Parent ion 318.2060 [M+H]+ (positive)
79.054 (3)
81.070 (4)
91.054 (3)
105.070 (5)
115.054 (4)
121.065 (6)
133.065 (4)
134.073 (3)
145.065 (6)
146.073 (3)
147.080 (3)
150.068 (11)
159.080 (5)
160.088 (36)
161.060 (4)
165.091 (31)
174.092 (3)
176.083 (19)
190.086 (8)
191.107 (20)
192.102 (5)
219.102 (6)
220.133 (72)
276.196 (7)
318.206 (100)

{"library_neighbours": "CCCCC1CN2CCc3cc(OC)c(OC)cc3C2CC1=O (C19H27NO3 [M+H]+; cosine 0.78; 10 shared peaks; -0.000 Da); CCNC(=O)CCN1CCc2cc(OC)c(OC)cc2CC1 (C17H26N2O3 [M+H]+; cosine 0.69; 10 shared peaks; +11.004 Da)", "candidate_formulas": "C19H27NO3 (-1.2 ppm), C14H28ClN5O (+1.5 ppm), C12H24FN7O2 (+3.7 ppm); 9 CHNOPSFCl formulas within 5 ppm", "formula": "C19H27NO3", "precursor_ion": "C19H28NO3+", "fragments": "276.196 C17H26NO2+, 220.133 C13H18NO2+, 191.107 C12H15O2+, 190.086 C11H12NO2+, 176.083 C11H12O2+, 165.091 C10H13O2+, 160.088 C11H12O+, 150.068 C9H10O2+", "diagnostic_ions": "121.065 = methoxybenzyl", "rdbe": "7", "class": "Organoheterocyclic compounds > Tetrahydroisoquinolines", "name": "Tetrabenazine", "smiles": "COc1cc2c(cc1OC)C1CC(=O)C(CC(C)C)CN1CC2", "instrument": "Orbitrap ID-X, MSn scans merged into one pseudo-MS2", "collision_energy": "merged NCE 20/30/40/45/60"}
